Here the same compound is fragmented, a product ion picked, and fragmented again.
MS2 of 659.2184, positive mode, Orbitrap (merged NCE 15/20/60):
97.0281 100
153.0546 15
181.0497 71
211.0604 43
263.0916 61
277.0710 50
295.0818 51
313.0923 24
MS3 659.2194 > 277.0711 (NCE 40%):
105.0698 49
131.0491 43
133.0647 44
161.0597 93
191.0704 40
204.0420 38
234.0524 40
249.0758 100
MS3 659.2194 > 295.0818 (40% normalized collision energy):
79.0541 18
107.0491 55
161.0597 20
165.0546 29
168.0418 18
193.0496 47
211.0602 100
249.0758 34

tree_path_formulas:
C29H39O17+ -(C15H26O11)-> C14H13O6+
C29H39O17+ -(C15H24O10)-> C14H15O7+
- Ion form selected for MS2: [M+H]+
- Neutral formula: C29H38O17
- Molecule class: Hydrolyzable tannins
- Elucidated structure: C(OC(=O)c1cc(OC)c(O)c(OC)c1)C1(O)COC(OCC2OC(Oc3c(OC)cc(CO)cc3OC)C(O)C(O)C2O)C1O
